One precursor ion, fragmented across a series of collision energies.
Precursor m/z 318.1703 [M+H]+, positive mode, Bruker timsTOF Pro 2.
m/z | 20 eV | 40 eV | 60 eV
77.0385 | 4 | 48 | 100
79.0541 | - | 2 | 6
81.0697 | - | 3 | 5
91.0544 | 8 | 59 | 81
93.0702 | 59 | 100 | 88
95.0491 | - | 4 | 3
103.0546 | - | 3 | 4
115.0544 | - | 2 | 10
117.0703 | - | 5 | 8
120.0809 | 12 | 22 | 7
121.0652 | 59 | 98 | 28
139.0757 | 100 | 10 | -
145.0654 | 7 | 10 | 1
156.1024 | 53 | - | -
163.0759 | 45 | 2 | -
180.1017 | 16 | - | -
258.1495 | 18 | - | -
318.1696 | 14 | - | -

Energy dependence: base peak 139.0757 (C8H11O2+) at low CE -> 77.0385 (C6H5+) at high CE.
Fragments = 258.1495 C16H20NO2+; 180.1017 C10H14NO2+; 163.0759 C10H11O2+; 156.1024 C8H14NO2+; 139.0757 C8H11O2+; 121.0652 C8H9O+; 120.0809 C8H10N+; 93.0702 C7H9+
Formula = C18H23NO4
Smiles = Cc1ccccc1C(CC(=O)O)NC(=O)C1CC12CCOCC2
